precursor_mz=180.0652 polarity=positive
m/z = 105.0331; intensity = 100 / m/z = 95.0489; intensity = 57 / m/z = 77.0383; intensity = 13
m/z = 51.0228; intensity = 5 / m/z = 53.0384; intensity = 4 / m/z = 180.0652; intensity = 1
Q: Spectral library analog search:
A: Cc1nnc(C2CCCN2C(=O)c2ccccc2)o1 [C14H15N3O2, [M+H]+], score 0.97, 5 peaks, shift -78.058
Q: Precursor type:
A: [M+H]+
Q: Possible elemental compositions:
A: C7H11F2NS (-0.6 ppm), C9H9NO3 (-1.8 ppm), C4H10ClN5O (+3.0 ppm)
Q: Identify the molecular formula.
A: C9H9NO3
Q: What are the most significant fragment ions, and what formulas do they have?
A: 105.0331 C7H5O+, 77.0383 C6H5+
Q: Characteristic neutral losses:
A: C2H5NO2 (glycine) to 105.0331
Q: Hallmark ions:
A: 105.0331 = benzoyl, 77.0383 = phenyl
Q: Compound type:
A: Benzenoids > Benzene and substituted derivatives > Benzoic acids and derivatives
Q: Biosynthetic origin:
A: Amino acids and Peptides; Small peptides
Q: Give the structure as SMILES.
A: O=C(O)CNC(=O)c1ccccc1
Q: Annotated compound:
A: Hippuric acid
Q: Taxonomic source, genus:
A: Homo
Q: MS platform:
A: Orbitrap ID-X
Q: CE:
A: merged NCE 15/20/60
